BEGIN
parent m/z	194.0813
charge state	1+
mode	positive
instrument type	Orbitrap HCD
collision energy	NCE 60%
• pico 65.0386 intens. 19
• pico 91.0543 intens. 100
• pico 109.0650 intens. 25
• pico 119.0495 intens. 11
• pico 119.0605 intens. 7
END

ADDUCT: [M+H]+
FORMULA: C10H11NO3
SMILES: Cc1cccc(C(=O)NCC(=O)O)c1
NAME: 3-Methylhippuric acid
